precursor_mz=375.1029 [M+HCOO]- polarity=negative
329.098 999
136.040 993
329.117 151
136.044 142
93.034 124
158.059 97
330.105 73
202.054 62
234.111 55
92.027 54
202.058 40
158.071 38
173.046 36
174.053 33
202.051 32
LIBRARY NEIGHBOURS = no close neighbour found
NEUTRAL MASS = 330.1038
FORMULA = C17H18N2O3S
FRAGMENTS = 330.105 C17H18N2O3S-; 329.098 C17H17N2O3S-; 136.040 C7H6NO2-; 93.034 C6H5O-; 92.027 C6H4O-
SMILES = CN1C(=O)CCC(NC(=O)c2cccc(O)c2)C1c1cccs1
INSTRUMENT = Bruker timsTOF Pro 2
COLLISION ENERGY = 40 eV
CCS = 185.2
